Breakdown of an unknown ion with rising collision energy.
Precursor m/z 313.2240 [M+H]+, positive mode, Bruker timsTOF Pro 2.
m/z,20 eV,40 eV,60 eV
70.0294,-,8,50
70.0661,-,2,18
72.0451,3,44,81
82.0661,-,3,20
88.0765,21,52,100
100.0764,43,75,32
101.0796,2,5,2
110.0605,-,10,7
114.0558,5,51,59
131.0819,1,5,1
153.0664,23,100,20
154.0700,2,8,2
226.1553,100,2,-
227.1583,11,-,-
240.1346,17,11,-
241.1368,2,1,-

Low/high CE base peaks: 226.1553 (C11H20N3O2+) / 88.0765 (C4H10NO+).
formula	C15H28N4O3
smiles	CCN(CC)C(=O)N1CCC(NC(=O)N2CCOCC2)CC1
name	N-[1-(diethylcarbamoyl)piperidin-4-yl]morpholine-4-carboxamide
